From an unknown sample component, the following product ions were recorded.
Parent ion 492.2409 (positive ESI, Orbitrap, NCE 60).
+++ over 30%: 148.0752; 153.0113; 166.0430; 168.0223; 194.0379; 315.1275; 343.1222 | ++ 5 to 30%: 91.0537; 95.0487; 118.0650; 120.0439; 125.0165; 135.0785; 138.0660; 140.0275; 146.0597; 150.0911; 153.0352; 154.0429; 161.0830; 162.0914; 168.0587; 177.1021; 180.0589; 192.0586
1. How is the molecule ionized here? [M+H]+
2. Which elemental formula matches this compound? C27H33N5O2S
3. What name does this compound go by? 2-({6-[4-(2-METHOXYPHENYL)PIPERAZIN-1-YL]PYRIMIDIN-4-YL}SULFANYL)-N-(4-PHENYLBUTAN-2-YL)ACETAMIDE
4. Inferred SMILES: COc1ccccc1N1CCN(c2cc(SCC(=O)NC(C)CCc3ccccc3)ncn2)CC1
